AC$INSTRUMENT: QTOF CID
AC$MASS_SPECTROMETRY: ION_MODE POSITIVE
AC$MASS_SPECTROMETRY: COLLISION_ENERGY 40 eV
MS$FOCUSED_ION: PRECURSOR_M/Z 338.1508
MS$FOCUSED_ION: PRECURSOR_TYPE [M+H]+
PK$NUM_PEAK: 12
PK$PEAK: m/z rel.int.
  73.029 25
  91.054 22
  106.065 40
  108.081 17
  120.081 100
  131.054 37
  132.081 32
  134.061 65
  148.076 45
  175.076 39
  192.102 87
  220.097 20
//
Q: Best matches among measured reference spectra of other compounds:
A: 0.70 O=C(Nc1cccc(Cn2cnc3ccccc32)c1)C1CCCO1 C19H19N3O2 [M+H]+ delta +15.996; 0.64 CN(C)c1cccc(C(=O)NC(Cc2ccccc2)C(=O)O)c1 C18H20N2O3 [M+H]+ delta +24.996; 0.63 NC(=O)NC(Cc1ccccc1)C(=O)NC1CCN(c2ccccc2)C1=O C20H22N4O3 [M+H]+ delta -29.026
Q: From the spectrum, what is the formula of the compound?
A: C19H19N3O3
Q: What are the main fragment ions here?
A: 192.102 C11H14NO2+; 134.061 C8H8NO+; 120.081 C8H10N+
Q: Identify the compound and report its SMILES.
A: O=C(Nc1cccc(Cn2cnc3ccccc32)c1)C1COCCO1
